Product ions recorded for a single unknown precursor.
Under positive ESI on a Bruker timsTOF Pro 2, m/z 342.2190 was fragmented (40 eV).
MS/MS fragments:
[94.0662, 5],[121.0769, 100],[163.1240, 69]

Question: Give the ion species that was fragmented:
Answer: [M+H]+
Question: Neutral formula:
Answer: C20H27N3O2
Question: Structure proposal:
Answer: CCOc1ccc(CC(=O)NC2CCCc3cn(C(C)C)nc32)cc1
Question: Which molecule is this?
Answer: 2-(4-ethoxyphenyl)-N-[2-(propan-2-yl)-4,5,6,7-tetrahydro-2H-indazol-7-yl]acetamide
